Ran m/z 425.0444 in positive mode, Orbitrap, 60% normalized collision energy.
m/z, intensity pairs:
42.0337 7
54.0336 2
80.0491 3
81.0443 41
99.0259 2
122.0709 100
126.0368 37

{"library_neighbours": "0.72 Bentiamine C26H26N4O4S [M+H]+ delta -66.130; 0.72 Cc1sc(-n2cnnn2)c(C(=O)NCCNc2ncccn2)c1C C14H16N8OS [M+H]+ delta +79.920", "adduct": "[M]+", "formula": "C12H19N4O7P2S+", "class": "Diazines / Pyrimidines and pyrimidine derivatives", "smiles": "Cc1ncc(C[n+]2csc(CCOP(=O)(O)OP(=O)(O)O)c2C)c(N)n1", "name": "thiamine diphosphate"}
